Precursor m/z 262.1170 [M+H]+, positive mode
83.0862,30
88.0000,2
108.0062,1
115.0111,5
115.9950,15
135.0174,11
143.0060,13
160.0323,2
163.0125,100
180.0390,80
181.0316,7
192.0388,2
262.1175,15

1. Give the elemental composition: C11H14F3N3O
2. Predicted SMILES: CC1(C)CCC1NC(=O)c1nc[nH]c1C(F)(F)F
3. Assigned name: N-(2,2-dimethylcyclobutyl)-5-(trifluoromethyl)-1H-imidazole-4-carboxamide
4. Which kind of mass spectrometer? Bruker timsTOF Pro 2
5. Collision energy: stepped 20/40/60 eV
6. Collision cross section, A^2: 151.2
